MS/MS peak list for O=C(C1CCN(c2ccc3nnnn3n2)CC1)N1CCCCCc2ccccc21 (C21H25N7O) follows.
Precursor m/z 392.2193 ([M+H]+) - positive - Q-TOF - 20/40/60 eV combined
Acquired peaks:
392.220[1000]|336.208[557]|147.093[353]|120.082[335]|309.197[255]|132.046[138]|119.062[68]|256.171[65]|132.069[62]|82.066[59]|162.128[52]|106.066[46]|130.066[44]|175.088[41]|146.061[32]|144.083[28]
CCS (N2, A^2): 199.2
